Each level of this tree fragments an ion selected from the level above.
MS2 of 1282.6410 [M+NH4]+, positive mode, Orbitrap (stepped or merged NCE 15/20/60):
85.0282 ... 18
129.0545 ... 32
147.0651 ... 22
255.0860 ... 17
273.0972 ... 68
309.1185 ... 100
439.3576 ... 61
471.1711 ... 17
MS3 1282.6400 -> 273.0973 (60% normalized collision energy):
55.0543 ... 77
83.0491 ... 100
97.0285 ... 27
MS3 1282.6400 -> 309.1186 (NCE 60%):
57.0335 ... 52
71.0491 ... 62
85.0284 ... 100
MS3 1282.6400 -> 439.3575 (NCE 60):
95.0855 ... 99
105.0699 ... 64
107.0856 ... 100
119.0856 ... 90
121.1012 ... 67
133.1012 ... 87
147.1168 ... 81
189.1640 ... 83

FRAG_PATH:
C60H100NO28+ -(C48H83NO21)-> C12H17O7+
C60H100NO28+ -(C48H79NO19)-> C12H21O9+
Question: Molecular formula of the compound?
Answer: C60H96O28
Question: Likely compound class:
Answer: Lipids and lipid-like molecules > Prenol lipids > Terpene glycosides
Question: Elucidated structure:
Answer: CC1OC(OC2C(CO)OC(OCC3OC(OC(=O)C45CCC(C)(C)CC4C4=CCC6C7(C)CCC(OC8OC(C(=O)O)C(O)C(OC9OC(CO)C(O)C(O)C9O)C8O)C(C)(C)C7CCC6(C)C4(C)CC5)C(O)C(O)C3O)C(O)C2O)C(O)C(O)C1O
